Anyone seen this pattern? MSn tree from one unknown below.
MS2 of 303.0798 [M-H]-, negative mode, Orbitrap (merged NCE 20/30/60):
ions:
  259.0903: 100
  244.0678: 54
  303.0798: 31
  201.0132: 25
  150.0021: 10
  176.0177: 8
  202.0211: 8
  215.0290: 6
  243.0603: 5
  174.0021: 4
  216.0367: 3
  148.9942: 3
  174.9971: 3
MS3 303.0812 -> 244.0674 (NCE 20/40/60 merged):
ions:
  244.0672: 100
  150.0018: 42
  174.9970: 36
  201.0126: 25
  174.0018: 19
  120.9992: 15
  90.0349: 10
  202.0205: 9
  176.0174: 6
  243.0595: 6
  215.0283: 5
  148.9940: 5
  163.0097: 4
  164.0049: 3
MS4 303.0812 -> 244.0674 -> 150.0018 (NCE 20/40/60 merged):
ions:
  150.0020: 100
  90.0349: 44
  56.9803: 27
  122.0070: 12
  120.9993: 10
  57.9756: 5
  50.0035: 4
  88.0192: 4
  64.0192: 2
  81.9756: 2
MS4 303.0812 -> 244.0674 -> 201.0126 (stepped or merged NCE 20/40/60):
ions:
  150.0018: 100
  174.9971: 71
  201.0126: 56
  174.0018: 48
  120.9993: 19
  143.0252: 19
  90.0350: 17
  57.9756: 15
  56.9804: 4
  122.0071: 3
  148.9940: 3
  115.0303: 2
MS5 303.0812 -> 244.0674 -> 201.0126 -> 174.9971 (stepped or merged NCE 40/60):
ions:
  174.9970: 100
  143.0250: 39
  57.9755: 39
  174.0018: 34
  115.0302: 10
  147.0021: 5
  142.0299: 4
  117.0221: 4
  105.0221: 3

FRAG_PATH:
C15H15N2O3S- -(C2H3O2)-> C13H12N2OS- -(C3H7)-> C10H5N2OS- -(C2H2)-> C8H3N2OS-
Q: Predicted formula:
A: C15H16N2O3S
Q: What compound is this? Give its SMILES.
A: CCCCc1c(O)nc2sc3cc(OC)ccc3n2c1=O
Q: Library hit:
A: 3-butyl-2-hydroxy-8-methoxy-4H-pyrimido[2,1-b][1,3]benzothiazol-4-one
